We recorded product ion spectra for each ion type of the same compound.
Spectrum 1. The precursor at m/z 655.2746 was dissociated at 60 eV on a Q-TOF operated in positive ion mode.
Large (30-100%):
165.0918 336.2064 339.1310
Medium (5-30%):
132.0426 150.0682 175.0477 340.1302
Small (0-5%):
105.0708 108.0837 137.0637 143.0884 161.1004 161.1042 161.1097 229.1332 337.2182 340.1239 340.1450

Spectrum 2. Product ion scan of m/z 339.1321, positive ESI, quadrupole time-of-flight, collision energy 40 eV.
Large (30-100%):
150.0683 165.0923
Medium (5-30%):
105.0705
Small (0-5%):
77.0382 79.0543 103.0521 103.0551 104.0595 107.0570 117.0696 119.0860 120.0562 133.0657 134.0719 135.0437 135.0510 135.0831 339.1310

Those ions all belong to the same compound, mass 316.1427 from 655.2746 as [2M+Na]+, 316.1429 from 339.1321 as [M+Na]+.
1. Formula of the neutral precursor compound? C17H20N2O4
2. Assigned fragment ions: from the [M+Na]+ precursor, 165.0923 C10H13O2+; 150.0683 C9H10O2+; 135.0831 C9H11O+; 105.0705 C8H9+; 79.0543 C6H7+
3. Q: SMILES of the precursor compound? COc1ccc(OC)c(C(C)NC(=O)c2cc(C3CC3)on2)c1
4. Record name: 5-cyclopropyl-N-[1-(2,5-dimethoxyphenyl)ethyl]-1,2-oxazole-3-carboxamide
